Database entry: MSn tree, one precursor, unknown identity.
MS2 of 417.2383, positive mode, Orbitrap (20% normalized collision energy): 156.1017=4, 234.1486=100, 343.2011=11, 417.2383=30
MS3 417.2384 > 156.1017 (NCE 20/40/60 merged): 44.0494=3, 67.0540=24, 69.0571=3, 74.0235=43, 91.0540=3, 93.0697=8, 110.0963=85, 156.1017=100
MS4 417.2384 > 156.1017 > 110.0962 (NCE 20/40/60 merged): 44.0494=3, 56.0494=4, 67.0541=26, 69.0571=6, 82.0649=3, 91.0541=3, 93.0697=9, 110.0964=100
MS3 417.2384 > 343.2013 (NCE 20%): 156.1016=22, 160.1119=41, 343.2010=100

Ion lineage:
C23H33N2O5+ -(C15H19NO3)-> C8H14NO2+ -(CH2O2)-> C7H12N+
C23H33N2O5+ -(C3H6O2)-> C20H27N2O3+
adduct	[M+H]+
formula	C23H32N2O5
smiles	CCOC(=O)C(CCc1ccccc1)NC(C)C(=O)N1C(C(=O)O)CC2CCCC21
name	Ramipril (Altace)
